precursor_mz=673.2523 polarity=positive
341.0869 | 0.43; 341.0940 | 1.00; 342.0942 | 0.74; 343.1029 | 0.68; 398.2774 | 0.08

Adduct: [2M+Na]+
Neutral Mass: 325.1314
Formula: C19H19NO4
Precursor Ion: C38H38N2NaO8+
Instrument: Bruker timsTOF Pro 2
Collision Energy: 40 eV
Ccs: 233.8
